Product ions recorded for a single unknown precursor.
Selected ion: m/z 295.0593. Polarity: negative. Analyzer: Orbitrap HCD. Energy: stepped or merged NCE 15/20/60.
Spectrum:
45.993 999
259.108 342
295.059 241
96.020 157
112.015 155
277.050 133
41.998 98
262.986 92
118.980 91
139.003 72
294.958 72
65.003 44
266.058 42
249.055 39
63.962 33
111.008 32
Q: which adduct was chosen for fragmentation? [M+Cl]-. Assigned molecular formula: C12H12N4O3. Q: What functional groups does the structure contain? amide, nitro, benzene ring, imidazole. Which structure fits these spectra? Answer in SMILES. O=C(Cn1ccnc1[N+](=O)[O-])NCc1ccccc1. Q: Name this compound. Benznidazole.
